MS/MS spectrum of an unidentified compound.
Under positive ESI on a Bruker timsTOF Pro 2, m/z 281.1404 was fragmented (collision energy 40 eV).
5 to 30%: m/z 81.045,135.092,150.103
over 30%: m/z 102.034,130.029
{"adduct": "[M+H]+", "formula": "C16H16N4O", "smiles": "N#Cc1cccc(C(=O)N2CCCC(c3ccn[nH]3)C2)c1"}
